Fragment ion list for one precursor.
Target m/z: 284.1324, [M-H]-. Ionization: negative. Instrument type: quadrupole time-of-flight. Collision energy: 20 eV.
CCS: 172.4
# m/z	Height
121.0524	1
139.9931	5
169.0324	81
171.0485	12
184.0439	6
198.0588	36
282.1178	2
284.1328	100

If [M-H]- is correct, the neutral compound is 284.1324 + 1.0073 = 285.1397 Da.
formula_candidates=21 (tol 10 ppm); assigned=C14H23NO3S; error=-0.7 ppm; rdbe=4
Peak-by-peak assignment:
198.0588 C9H12NO2S-, loss of C5H10O
184.0439 C8H10NO2S-, loss of C6H12O
171.0485 C8H11O2S-, loss of C6H11NO
169.0324 C8H9O2S-, loss of C6H13NO
139.9931 C6H4O2S-, loss of C8H18NO
Product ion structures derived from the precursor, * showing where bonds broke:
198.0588 *CNc1ccc(S(=O)(=O)CC)cc1
184.0439 *Nc1ccc(S(=O)(=O)CC)cc1
171.0485 *c1ccc(S(=O)(=O)CC)cc1
169.0324 *c1ccc(S(=O)(=O)CC)cc1
Identified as CCS(=O)(=O)c1ccc(NCC(O)C(C)(C)C)cc1 (molecular formula C14H23NO3S).
